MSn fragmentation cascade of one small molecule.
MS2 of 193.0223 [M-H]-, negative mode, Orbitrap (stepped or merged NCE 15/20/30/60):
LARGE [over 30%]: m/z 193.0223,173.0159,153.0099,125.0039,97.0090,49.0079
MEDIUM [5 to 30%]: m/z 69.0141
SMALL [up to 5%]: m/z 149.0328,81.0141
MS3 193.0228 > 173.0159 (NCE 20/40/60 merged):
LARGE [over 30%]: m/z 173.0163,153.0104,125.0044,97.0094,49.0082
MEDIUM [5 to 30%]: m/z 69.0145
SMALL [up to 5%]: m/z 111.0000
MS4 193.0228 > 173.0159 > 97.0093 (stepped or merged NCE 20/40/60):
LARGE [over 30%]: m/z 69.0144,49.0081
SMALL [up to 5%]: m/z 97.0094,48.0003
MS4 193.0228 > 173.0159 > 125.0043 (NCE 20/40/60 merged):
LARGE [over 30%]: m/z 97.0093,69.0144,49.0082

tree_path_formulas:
C6H4F3N2O2- -(FH)-> C6H3F2N2O2- -(FHN2)-> C6H2FO2-
formula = C6H5F3N2O2
smiles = Cc1[nH]nc(C(F)(F)F)c1C(=O)O
name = 5-methyl-3-(trifluoromethyl)-1H-pyrazole-4-carboxylic acid
